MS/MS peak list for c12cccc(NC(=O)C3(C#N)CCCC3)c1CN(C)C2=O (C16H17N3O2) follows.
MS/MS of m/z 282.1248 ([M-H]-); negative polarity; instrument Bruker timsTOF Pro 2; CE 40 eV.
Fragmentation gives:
94.0669=100 "C6H8N-"
92.0514=95 "C6H6N-"
172.0287=54 "C9H4N2O2-"
187.0516=32 "C10H7N2O2-"
66.0355=31 "C4H4N-"
130.0309=2 "C8H4NO-"
CCS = 170.4
